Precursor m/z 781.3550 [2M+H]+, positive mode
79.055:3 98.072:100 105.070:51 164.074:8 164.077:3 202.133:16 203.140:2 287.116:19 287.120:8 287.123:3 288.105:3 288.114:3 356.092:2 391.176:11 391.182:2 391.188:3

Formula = C19H26N4O3S
Precursor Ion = C38H53N8O6S2+
Fragments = 287.116 C11H19N4O3S+; 105.070 C8H9+; 98.072 C4H8N3+
Smiles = Cc1cn(C(C)c2ccccc2)nc1NC(=O)NCC1CCS(=O)(=O)CC1
Name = 1-[(1,1-dioxo-1lambda6-thian-4-yl)methyl]-3-[4-methyl-1-(1-phenylethyl)-1H-pyrazol-3-yl]urea
Instrument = Bruker timsTOF Pro 2
Collision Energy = 60 eV
Ccs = 266.8
